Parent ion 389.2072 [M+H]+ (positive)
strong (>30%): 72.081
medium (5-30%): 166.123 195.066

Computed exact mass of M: 388.1998. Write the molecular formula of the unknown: C21H28N2O5. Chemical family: Benzene and substituted derivatives / Benzoic acids and derivatives. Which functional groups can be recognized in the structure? amide; methoxy; tertiary amine; benzene ring. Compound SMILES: COc1cc(C(=O)NCc2ccc(OCCN(C)C)cc2)cc(OC)c1OC. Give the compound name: trimethobenzamide. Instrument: Orbitrap ID-X. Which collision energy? NCE 30.
